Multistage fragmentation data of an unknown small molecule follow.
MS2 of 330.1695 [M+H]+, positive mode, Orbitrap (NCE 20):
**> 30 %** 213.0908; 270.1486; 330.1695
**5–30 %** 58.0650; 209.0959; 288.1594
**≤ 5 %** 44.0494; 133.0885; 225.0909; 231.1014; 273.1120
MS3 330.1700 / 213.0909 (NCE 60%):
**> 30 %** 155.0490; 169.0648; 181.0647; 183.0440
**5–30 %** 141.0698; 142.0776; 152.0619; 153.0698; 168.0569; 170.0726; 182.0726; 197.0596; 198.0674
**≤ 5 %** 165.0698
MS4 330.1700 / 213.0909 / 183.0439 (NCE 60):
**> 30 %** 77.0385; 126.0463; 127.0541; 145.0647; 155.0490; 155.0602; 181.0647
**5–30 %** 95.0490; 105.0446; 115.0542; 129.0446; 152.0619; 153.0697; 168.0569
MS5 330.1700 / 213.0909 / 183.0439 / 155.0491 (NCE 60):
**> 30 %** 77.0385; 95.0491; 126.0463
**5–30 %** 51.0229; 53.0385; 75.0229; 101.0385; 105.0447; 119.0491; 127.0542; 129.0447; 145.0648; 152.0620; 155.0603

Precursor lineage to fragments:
C19H24NO4+, minus C5H11NO2 gives C14H13O2+, minus C2H6 gives C12H7O2+, minus CO gives C11H7O+
{"formula": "C19H23NO4", "class": "Alkaloids and derivatives > Amaryllidaceae alkaloids", "np_class": "Alkaloids / Tyrosine alkaloids", "name": "O-Acetylgalanthamine", "smiles": "COc1ccc2c3c1OC1CC(OC(C)=O)C=CC31CCN(C)C2"}
